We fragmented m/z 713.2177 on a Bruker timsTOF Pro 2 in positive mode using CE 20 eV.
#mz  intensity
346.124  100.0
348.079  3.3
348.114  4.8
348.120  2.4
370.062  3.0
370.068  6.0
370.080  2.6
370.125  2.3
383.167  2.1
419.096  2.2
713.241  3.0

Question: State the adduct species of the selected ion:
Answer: [2M+Na]+
Question: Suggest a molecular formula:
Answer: C17H19N3O3S
Question: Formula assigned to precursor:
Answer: C34H38N6NaO6S2+
